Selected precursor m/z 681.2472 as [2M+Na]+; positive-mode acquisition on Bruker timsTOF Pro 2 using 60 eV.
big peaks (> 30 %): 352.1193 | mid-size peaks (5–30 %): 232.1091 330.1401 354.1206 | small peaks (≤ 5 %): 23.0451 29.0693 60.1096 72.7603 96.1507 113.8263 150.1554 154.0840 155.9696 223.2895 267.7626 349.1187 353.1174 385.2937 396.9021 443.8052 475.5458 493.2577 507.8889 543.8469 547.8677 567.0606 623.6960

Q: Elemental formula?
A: C18H20ClN3O
Q: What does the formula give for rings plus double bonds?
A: 10
Q: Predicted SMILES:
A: Cn1cc(CC(=O)N2CC3(CCCC3)c3cccc(Cl)c32)cn1
